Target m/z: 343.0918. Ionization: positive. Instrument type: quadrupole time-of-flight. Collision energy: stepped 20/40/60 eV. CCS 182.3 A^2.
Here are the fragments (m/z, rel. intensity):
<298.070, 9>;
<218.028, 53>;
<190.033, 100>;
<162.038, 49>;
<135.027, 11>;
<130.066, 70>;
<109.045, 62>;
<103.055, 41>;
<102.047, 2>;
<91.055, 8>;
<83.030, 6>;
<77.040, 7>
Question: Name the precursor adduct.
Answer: [M+H]+
Question: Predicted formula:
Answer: C18H15FN2O2S
Question: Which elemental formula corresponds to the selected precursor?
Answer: C18H16FN2O2S+
Question: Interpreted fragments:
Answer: 218.028 C11H8NO2S+; 109.045 C7H6F+
Question: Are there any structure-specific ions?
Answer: 109.045 = fluorobenzyl
Question: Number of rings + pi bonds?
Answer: 12
Question: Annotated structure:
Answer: c1cccc(CNC(=O)Cn2cc(-c3ccccc3)sc2=O)c1F
